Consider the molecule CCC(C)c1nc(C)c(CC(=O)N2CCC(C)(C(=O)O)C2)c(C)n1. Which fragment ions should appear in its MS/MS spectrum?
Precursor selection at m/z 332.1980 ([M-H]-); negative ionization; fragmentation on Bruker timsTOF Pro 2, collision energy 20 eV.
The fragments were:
**tall [over 30%]** 128.072 [C6H10NO2-],203.119 [C12H15N2O-],332.197 [C18H26N3O3-]
**medium [5 to 30%]** 177.139 [C11H17N2-]
